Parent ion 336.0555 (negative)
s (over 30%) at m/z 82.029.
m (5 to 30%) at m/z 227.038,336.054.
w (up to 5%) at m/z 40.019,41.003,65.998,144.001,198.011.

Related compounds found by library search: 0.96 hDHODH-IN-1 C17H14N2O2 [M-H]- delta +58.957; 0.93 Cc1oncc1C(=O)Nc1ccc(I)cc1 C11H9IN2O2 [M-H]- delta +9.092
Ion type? [M-H]-
Formula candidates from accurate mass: C8H21ClN3O5PS (-0.1 ppm), C15H13ClFN3O3 (-0.5 ppm), C10H14Cl2FN7O (+2.0 ppm), C15H15NO6S (+2.3 ppm), C15H16Cl2F3N (+4.7 ppm); 44 CHNOPSFCl formulas within 5 ppm
Determine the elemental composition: C15H13ClFN3O3
What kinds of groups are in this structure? amide; benzene ring; aryl fluoride; aryl chloride
Assigned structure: C(=O)(Nc1ccc(F)c(Cl)c1)C1CN(C(=O)c2cc(C)on2)C1
Instrument: Orbitrap ID-X
Energy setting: NCE 20/30/60 merged
